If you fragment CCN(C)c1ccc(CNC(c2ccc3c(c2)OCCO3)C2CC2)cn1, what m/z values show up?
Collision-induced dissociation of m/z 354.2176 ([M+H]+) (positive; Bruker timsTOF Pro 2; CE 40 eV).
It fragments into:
- >30%: 151.124 [C9H15N2+]
- 5-30%: 123.092 [C7H11N2+], 204.102 [C12H14NO2+]
- <5%: 121.077 [C7H9N2+], 122.097 [C8H12N+], 134.098 [C9H12N+], 137.107 [C8H13N2+], 187.075 [C12H11O2+]
